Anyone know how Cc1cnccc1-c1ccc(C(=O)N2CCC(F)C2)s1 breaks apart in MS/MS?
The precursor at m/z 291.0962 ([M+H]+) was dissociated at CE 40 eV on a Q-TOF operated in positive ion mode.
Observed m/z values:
118.066:18 130.065:6 131.073:3 174.038:8 175.046:57[C10H9NS+] 176.053:52[C10H10NS+] 202.033:8[C11H8NOS+] 204.049:6[C11H10NOS+] 243.096:3[C14H15N2S+] 245.076:5[C13H13N2OS+] 253.080:8[C15H13N2S+] 271.091:100[C15H15N2OS+] 291.097:80[C15H16FN2OS+]
Collision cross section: 172.9
